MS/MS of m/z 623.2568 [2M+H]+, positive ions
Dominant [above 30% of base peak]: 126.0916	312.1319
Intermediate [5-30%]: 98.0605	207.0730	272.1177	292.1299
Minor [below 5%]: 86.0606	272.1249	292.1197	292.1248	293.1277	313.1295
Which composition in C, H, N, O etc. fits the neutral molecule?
C15H16F3N3O
Which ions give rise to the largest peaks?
312.1319 C15H17F3N3O+, 207.0730 C11H9F2N2+, 126.0916 C7H12NO+, 98.0605 C5H8NO+, 86.0606 C4H8NO+
Proper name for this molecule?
3-{[3-(2-oxopyrrolidin-1-yl)propyl]amino}-4-(trifluoromethyl)benzonitrile
Predicted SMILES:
N#Cc1ccc(C(F)(F)F)c(NCCCN2CCCC2=O)c1
Instrument:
Bruker timsTOF Pro 2
Energy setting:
stepped 20/40/60 eV
CCS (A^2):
225.2
